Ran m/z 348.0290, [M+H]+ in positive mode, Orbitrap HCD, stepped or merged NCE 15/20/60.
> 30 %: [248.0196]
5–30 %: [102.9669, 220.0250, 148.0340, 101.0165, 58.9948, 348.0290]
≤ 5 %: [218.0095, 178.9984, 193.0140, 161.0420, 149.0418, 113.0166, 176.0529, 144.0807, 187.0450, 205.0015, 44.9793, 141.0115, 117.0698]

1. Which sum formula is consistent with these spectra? C15H13N3OS3
2. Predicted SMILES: c1cnc(NC(=O)CSc2nc(-c3ccc(C)cc3)cs2)s1
3. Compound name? 2-{[4-(4-methylphenyl)-1,3-thiazol-2-yl]sulfanyl}-N-(1,3-thiazol-2-yl)acetamide
